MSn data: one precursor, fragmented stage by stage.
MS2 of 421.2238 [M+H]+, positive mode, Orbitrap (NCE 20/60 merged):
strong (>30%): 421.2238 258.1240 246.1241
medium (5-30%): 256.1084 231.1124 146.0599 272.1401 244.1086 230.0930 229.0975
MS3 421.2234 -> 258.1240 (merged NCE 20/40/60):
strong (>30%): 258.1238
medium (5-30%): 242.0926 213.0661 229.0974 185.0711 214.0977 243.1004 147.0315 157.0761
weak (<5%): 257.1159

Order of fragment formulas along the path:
C24H29N4O3+ -(C10H13NO)-> C14H16N3O2+
{"formula": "C24H28N4O3", "class": "Organoheterocyclic compounds > Diazinanes > Piperazines", "smiles": "COc1cc2nc(C3CC3)nc(N3CCN(c4ccccc4OC)CC3)c2cc1OC"}
